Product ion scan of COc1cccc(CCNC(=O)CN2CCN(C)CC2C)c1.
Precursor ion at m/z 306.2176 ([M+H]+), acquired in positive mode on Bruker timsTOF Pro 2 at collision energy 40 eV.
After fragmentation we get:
m/z;Relative intensity [%];annotation
70.065;29;C4H8N+
84.081;32;C5H10N+
97.076;5;C5H9N2+
98.096;2;C6H12N+
112.100;100;C6H12N2+
127.123;85;C7H15N2+
135.081;8;C9H11O+
Ion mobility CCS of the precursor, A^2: 167.4
